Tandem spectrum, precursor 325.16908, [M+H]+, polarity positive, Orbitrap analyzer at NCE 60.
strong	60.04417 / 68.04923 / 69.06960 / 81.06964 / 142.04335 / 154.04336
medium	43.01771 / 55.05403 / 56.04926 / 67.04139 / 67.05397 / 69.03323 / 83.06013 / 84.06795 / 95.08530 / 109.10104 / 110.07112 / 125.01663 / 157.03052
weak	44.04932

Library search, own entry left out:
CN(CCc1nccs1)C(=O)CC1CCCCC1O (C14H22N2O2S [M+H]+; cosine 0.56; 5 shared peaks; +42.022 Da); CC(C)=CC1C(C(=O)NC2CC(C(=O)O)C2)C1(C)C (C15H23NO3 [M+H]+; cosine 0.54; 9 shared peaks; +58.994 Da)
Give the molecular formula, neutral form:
C15H24N4O2S
Rings/DBs:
6
Candidate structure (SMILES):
CC1CCCC(NC(=O)C[S+]([O-])c2n[nH]c(C3CC3)n2)C1C
Proposed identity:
2-[(5-cyclopropyl-1H-1,2,4-triazol-3-yl)sulfinyl]-N-(2,3-dimethylcyclohexyl)acetamide
